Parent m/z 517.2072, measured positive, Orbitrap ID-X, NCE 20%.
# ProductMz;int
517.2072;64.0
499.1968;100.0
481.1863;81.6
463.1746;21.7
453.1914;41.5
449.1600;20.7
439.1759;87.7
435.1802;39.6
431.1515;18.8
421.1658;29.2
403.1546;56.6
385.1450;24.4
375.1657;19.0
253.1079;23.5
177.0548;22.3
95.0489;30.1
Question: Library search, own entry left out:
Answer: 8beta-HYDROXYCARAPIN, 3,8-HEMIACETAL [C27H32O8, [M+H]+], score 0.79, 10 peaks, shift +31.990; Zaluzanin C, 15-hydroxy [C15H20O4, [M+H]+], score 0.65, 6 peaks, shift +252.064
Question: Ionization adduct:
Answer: [M+H]+
Question: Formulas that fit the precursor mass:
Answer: C27H32O10 (+0.7 ppm), C21H33F4N2O6P (-2.5 ppm), C18H37N4O9PS (-3.8 ppm), C23H37ClF3O5P (-3.9 ppm), C18H31F3N6O6S (+4.1 ppm); 195 CHNOPSFCl formulas within 5 ppm
Question: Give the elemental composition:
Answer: C27H32O10
Question: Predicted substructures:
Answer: ester, lactone, ketone, alcohol, methoxy, furan, epoxide
Question: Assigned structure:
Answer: COC(=O)C(O)C1C2(C)CC3(O)C(C(=O)C2O)C24OC25CC(=O)OC(c2ccoc2)C5(C)CCC4C13C
Question: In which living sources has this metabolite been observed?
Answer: Khaya senegalensis, Khaya ivorensis, Khaya grandifoliola
